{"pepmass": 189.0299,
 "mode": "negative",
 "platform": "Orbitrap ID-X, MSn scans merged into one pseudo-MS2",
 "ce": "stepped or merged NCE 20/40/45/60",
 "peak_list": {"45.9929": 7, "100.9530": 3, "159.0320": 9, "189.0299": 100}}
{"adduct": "[M-H]-", "neutral_mass": "190.0378", "formula": "C9H6N2O3", "precursor_ion": "C9H5N2O3-", "fragments": "159.0320 C9H5NO2-, 45.9929 NO2-", "groups": "phenol, nitro, benzene ring, pyridine", "smiles": "O=[N+]([O-])c1ccc(O)c2ncccc12", "name": "Nitroxoline"}
